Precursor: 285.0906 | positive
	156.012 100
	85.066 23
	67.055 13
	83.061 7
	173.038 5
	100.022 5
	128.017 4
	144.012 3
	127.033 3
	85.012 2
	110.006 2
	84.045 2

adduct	[M+H]+
formula	C12H16N2O4S
fragments	156.012 C6H6NO2S+, 85.066 C5H9O+, 67.055 C5H7+
smiles	Cc1nc(CNC(=O)C2CCCOC2)sc1C(=O)O
name	4-methyl-2-{[(oxan-3-yl)formamido]methyl}-1,3-thiazole-5-carboxylic acid
instrument	Bruker timsTOF Pro 2
collision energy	40 eV
ccs	165.1
